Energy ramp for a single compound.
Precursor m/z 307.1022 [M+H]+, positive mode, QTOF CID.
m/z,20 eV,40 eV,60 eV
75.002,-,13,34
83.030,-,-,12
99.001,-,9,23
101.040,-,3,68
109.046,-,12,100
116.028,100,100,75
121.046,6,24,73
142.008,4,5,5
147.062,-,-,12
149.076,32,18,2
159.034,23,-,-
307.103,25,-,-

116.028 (C3H6N3S+) is most intense at low collision energy but is overtaken by 109.046 (C7H6F+) at high collision energy.
Question: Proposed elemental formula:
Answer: C14H15FN4OS
Question: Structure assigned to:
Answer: 3-[1-(4-fluorophenyl)cyclobutyl]-1-(5-methyl-1,3,4-thiadiazol-2-yl)urea
Question: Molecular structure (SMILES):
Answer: N(C(=O)Nc1nnc(C)s1)C1(c2ccc(F)cc2)CCC1
